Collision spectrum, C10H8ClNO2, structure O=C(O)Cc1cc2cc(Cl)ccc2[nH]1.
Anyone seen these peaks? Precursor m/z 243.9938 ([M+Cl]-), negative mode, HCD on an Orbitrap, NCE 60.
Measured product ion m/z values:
mz,intensity
164.027,100
146.062,7
128.050,7
